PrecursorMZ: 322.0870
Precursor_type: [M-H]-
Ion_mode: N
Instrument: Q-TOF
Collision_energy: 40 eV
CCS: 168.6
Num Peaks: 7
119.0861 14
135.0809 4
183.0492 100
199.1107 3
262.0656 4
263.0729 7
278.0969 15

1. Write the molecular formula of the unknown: C14H17N3O4S
2. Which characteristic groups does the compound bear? carboxylic acid; sulfonamide; benzene ring; pyrazole
3. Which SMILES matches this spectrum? CC(C)c1cccc(S(=O)(=O)Nc2cnn(C)c2C(=O)O)c1
